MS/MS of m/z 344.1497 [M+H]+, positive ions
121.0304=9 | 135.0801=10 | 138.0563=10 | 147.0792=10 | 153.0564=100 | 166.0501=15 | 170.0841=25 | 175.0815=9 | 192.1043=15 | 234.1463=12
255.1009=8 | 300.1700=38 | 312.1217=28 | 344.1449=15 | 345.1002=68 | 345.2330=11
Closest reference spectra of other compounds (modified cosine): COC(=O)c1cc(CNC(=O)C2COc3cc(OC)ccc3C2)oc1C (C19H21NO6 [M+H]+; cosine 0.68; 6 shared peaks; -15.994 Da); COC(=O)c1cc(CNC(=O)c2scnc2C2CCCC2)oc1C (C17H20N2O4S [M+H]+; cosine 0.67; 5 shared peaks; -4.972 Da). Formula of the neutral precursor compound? C19H21NO5. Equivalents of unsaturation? 10. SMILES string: COC(=O)c1cc(CNC(=O)C2Cc3cc(C)c(C)cc3O2)oc1C. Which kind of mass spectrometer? Bruker timsTOF Pro 2. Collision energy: 20 eV. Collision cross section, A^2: 269.9.
